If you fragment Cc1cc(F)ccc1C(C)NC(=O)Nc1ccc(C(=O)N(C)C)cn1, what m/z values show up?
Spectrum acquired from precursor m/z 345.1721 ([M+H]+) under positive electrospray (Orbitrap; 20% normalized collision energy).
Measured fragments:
+++ [over 30%]: [209.1031 [C9H13N4O2+] 137.0758 [C9H10F+]]
++ [5 to 30%]: [192.0766 [C9H10N3O2+] 166.0972 [C8H12N3O+]]
